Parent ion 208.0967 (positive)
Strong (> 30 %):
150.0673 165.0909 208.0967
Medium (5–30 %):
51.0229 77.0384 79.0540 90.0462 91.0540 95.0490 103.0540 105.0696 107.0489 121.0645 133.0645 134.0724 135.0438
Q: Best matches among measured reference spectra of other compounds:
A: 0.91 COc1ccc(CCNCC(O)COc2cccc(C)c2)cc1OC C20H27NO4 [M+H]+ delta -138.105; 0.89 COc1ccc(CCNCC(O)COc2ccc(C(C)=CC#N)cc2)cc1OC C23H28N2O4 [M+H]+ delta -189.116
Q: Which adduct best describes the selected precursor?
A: [M+H]+
Q: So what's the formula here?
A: C11H13NO3
Q: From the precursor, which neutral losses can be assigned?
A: CHNO (isocyanic acid) to 165.0909
Q: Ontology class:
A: Organoheterocyclic compounds / Isoquinolines and derivatives
Q: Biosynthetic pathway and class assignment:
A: Alkaloids > Pseudoalkaloids > Isoindole alkaloids
Q: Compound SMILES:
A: COc1cc2c(cc1OC)C(=O)NCC2
Q: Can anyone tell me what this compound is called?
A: Corydaldine
Q: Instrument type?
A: Orbitrap ID-X, MSn scans merged into one pseudo-MS2
Q: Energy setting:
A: NCE 20/40/45/60 merged
